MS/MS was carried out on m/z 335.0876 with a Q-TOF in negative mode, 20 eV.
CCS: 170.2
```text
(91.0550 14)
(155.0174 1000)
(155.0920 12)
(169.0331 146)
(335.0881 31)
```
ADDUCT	[M-H]-
FORMULA	C16H17FN2O3S
FRAGMENTS	169.0331 C8H9O2S-, 155.0174 C7H7O2S-
NAME	3-fluoro-N-[1-(4-methylbenzenesulfonyl)propan-2-yl]pyridine-4-carboxamide
SMILES	c1(C(=O)NC(C)CS(=O)(=O)c2ccc(C)cc2)ccncc1F
